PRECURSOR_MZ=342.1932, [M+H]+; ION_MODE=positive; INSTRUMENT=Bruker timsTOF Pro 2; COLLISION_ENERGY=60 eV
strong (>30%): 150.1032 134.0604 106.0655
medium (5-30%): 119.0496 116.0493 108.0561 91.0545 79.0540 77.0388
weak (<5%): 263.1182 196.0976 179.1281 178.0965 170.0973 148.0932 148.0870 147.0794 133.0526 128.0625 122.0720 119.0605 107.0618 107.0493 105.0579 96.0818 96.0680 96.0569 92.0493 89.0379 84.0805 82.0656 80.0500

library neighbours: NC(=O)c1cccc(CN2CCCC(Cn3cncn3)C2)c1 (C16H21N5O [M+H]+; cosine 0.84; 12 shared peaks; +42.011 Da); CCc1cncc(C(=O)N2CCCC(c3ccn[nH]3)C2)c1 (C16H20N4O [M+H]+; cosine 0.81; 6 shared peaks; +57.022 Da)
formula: C18H23N5O2
precursor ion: C18H24N5O2+
diagnostic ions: 91.0545 = benzyl/tropylium, 77.0388 = phenyl
smiles: CN(Cc1cccc(C(N)=O)c1)C1CCCN(c2cnn(C)c2)C1=O
